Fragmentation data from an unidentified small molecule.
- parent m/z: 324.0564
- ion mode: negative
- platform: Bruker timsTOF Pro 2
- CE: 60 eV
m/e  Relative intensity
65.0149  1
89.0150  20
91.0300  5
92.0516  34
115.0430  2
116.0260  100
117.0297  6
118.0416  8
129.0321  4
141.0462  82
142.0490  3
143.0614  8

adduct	[M-H]-
formula	C15H11N5O2S
smiles	N#Cc1ccnc(NS(=O)(=O)c2cnn(-c3ccccc3)c2)c1
